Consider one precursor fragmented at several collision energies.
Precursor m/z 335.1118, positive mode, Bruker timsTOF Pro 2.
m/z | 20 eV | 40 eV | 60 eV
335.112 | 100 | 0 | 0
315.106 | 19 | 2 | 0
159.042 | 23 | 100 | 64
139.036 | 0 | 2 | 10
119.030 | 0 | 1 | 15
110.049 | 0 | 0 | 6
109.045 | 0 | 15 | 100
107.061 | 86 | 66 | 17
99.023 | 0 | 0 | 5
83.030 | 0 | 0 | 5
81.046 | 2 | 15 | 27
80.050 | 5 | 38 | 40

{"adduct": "[M+H]+", "fragments": "315.106 C16H13F2N4O+, 159.042 C8H6F3+", "formula": "C16H13F3N4O", "name": "5-[1-(1H-pyrazol-1-yl)cyclopropyl]-3-{[4-(trifluoromethyl)phenyl]methyl}-1,2,4-oxadiazole", "smiles": "FC(F)(F)c1ccc(Cc2noc(C3(n4cccn4)CC3)n2)cc1"}
